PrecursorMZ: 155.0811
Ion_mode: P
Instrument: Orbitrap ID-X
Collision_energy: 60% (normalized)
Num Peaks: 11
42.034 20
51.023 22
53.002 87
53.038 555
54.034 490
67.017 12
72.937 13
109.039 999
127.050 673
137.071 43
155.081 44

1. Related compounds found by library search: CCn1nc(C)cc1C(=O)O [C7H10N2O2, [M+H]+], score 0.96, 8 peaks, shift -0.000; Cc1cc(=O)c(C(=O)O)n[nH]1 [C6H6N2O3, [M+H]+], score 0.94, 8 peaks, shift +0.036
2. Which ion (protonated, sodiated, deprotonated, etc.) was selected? [M+H]+
3. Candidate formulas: C7H10N2O2 (-2.6 ppm)
4. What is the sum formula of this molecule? C7H10N2O2
5. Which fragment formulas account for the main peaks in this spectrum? 137.071 C7H9N2O+, 127.050 C5H7N2O2+, 109.039 C5H5N2O+
6. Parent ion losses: H2O (water) to 137.071, C2H4 (ethylene) to 127.050
7. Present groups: carboxylic acid, pyrazole
8. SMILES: CCn1nc(C(=O)O)cc1C
